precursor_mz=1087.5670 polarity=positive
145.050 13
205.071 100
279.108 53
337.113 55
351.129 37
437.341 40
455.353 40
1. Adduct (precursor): [M+H]+
2. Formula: C54H86O22
3. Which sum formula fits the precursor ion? C54H87O22+
4. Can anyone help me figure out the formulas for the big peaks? 455.353 C30H47O3+; 437.341 C30H45O2+; 351.129 C14H23O10+; 337.113 C13H21O10+; 279.108 C11H19O8+; 205.071 C8H13O6+; 145.050 C6H9O4+
5. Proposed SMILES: CC(=O)OC1C(O)COC(OC2C(C)OC(OC3C(OC4C(OC5CCC6(C)C(CCC7(C)C6CC=C6C8CC(C)(C)CCC8(C(=O)O)CCC67C)C5(C)CO)OC(CO)C(O)C4O)OCC(O)C3O)C(O)C2O)C1O
6. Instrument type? Orbitrap ID-X
7. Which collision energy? 15% (normalized)
